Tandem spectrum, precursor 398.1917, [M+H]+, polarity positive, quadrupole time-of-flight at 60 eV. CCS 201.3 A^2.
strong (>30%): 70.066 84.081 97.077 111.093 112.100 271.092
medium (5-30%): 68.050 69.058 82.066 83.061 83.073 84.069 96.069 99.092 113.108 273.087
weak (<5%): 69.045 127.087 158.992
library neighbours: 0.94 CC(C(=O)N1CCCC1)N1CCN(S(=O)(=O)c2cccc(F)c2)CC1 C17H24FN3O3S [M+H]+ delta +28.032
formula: C19H28FN3O3S
fragments: 271.092 C12H16FN2O2S+; 111.093 C6H11N2+; 97.077 C5H9N2+
smiles: CC(C(=O)NC1CCCCC1)N1CCN(S(=O)(=O)c2ccccc2F)CC1
